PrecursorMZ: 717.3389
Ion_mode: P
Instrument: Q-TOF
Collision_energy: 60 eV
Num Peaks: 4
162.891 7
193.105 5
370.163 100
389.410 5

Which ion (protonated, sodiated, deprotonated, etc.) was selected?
[2M+Na]+
Monoisotopic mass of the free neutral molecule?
347.1746
What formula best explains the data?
C20H21N5O
Report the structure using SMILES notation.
CC(c1ccccc1)N(CC1CC1)C(=O)c1ccc(-n2ccnc2)nn1
